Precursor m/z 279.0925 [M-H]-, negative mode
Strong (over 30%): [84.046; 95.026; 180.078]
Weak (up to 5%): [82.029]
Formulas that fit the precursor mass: C6H15F3N4O5 (+1.2 ppm), C12H16N4O2S (+1.4 ppm), C9H14F6N2O (-4.5 ppm); 28 CHNOPSFCl formulas within 10 ppm. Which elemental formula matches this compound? C12H16N4O2S. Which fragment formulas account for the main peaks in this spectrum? 95.026 C4H3N2O-; 84.046 C4H6NO-; 82.029 C4H4NO-. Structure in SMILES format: O=C(CCN1CCCC1=O)Nc1nc(C2CC2)ns1. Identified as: N-(3-cyclopropyl-1,2,4-thiadiazol-5-yl)-3-(2-oxopyrrolidin-1-yl)propanamide. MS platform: Bruker timsTOF Pro 2. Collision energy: 60 eV. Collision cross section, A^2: 168.5.
